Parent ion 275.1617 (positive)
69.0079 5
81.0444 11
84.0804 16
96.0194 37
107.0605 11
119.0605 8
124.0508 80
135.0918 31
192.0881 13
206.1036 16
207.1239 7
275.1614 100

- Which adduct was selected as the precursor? [M+H]+
- Which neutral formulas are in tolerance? C15H21F3O (-0.1 ppm), C13H18N6O (+0.8 ppm), C17H22O3 (-9.0 ppm); 14 CHNOPSFCl formulas within 10 ppm
- Proposed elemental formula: C13H18N6O
- Determine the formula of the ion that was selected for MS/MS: C13H19N6O+
- Interpreted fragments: 135.0918 C8H11N2+, 124.0508 C5H6N3O+, 96.0194 C3H2N3O+, 84.0804 C5H10N+, 81.0444 C4H5N2+
- Do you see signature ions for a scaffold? 84.0804 = tetrahydropyridinium (piperidine type)
- Functional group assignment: amide; piperidine; imidazole
- Structural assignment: CCn1ncc(C(=O)N2CCCCC2c2ncc[nH]2)n1
- MS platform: Bruker timsTOF Pro 2
- Energy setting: 20/40/60 eV combined
- Collision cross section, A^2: 164.9
